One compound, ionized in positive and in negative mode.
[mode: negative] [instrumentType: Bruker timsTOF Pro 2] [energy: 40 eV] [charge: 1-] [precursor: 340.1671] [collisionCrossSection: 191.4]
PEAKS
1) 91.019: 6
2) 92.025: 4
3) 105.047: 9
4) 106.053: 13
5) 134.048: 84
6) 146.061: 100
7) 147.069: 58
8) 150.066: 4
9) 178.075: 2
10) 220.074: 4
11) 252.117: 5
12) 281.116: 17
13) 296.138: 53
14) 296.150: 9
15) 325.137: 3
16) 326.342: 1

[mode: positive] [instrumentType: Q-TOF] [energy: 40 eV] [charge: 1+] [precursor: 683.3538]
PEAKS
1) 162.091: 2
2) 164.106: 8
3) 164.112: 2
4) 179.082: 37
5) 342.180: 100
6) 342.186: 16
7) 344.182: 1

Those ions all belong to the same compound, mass 341.1744 from 340.1671 as [M-H]-; 341.1733 from 683.3538 as [2M+H]+.
FORMULA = C19H23N3O3
FRAGMENTS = from the [M-H]- precursor, 296.138 C17H18N3O2-; 147.069 C9H9NO-; 146.061 C9H8NO-; 134.048 C7H6N2O-; 105.047 C6H5N2-
SMILES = COc1ccc2c(c1)CCCN2C(=O)c1n[nH]c2c1CC(C)OC2C
